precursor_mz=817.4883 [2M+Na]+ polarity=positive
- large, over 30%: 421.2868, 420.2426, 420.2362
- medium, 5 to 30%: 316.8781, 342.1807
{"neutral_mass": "397.2478", "formula": "C22H31N5O2", "instrument": "Bruker timsTOF Pro 2", "collision_energy": "20 eV", "ccs": "282.4"}
